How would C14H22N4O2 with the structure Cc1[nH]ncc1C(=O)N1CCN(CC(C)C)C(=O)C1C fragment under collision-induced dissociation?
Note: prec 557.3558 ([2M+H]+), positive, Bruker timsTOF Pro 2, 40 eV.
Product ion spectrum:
dominant (over 30%):
109.040, 279.181
intermediate (5 to 30%):
100.113, 143.154, 152.082, 169.135, 171.151
minor (up to 5%):
208.143, 251.186
